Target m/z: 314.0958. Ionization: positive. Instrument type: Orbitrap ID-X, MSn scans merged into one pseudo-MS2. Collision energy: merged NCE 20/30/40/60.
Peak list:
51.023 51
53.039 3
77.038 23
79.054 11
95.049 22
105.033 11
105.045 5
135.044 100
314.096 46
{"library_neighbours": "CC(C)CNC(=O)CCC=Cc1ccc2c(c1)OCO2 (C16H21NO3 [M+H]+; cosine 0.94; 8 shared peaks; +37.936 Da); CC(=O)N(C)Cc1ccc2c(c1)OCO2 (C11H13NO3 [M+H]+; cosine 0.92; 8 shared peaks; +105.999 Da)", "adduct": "[M+H]+", "formula": "C16H15N3O2S", "precursor_ion": "C16H16N3O2S+", "groups": "benzene ring, thiophene, pyrimidine", "smiles": "Cc1sc2ncnc(NCc3ccc4c(c3)OCO4)c2c1C"}
